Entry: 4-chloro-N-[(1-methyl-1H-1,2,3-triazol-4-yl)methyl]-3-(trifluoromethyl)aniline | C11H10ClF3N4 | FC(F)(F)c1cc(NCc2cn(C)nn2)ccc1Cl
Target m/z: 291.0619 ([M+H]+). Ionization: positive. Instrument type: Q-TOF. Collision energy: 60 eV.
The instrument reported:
Large (over 30%):
68.050 161.045 [C7H6F3N+] 166.047 178.987 [C7H3ClF3+]
Medium (5 to 30%):
128.051 130.066 146.039 147.049 150.027 182.018 184.997 212.008
